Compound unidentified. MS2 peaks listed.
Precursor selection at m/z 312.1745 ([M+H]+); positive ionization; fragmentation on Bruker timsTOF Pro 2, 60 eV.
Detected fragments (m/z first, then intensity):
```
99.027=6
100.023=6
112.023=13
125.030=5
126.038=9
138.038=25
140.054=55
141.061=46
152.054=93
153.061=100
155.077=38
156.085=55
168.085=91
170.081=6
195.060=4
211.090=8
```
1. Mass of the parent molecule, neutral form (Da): 311.1667
2. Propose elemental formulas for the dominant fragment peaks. 168.085 C9H14NS+; 156.085 C8H14NS+; 153.061 C8H11NS+; 152.054 C8H10NS+; 140.054 C7H10NS+
3. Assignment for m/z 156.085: C8H14NS+
4. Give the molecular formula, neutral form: C15H25N3O2S
5. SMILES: s1cc(C(C)(C)C)nc1CCNC(=O)NC1CCOCC1
